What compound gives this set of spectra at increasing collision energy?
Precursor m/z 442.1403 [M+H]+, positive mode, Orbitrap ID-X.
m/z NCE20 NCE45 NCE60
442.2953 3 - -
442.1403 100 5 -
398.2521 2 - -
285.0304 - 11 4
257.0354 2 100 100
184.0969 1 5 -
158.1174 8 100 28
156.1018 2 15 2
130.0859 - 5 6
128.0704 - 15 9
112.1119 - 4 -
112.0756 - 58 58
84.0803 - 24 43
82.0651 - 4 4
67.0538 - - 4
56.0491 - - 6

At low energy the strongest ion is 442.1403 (C20H23F3N3O3S+), but at high energy 257.0354 (C11H8F3N2S+) outgrows it.
1. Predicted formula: C20H22F3N3O3S
2. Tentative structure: CCOC(=O)C1CCN(C(=O)Cc2csc(Nc3cccc(C(F)(F)F)c3)n2)CC1
